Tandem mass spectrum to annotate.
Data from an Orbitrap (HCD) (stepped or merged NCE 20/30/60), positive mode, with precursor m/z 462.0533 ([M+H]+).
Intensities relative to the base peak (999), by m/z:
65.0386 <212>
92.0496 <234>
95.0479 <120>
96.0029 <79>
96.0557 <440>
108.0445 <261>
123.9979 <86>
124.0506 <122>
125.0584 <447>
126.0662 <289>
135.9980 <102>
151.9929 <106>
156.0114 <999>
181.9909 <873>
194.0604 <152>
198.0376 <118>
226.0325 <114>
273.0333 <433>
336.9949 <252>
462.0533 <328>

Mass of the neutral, [M+H]+ basis: 462.0533 - 1.0073 = 461.0460 Da
Note: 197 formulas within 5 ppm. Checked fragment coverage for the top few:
C20H12N7O3PS +0.1 ppm, 100%
C21H12ClN7O2S -0.3 ppm, 100%
C10H16F5N5O6S2 -0.4 ppm, 100%
C18H15N5O6S2 -0.8 ppm, 100%
Coverage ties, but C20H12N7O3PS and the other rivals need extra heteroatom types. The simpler C18H15N5O6S2 is right (-0.8 ppm; RDBE 14).
Fragment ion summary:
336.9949 C13H9N2O5S2+, loss of C5H7N3O
273.0333 C13H9N2O3S+, loss of C5H7N3O3S
181.9909 C7H4NO3S+, loss of C11H12N4O3S
156.0114 C6H6NO2S+, loss of C12H10N4O4S
126.0662 C5H8N3O+, loss of C13H8N2O5S2
125.0584 C5H7N3O+, loss of C13H9N2O5S2
96.0557 C4H6N3+, loss of C14H10N2O6S2
Cleaved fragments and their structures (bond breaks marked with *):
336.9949 *S(=O)(=O)c1ccc(NC(=O)C=Cc2ccc([N+](=O)[O-])s2)cc1
273.0333 *c1ccc(NC(=O)C=Cc2ccc([N+](=O)[O-])s2)cc1
181.9909 *C(=O)C=Cc1ccc([N+](=O)[O-])s1
156.0114 *C=Cc1ccc([N+](=O)[O-])s1
It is Necrosulfonamide, C18H15N5O6S2; SMILES string COc1nccnc1NS(=O)(=O)c1ccc(NC(=O)C=Cc2ccc([N+](=O)[O-])s2)cc1.
Class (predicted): Benzenoids > Benzene and substituted derivatives > Benzenesulfonamides
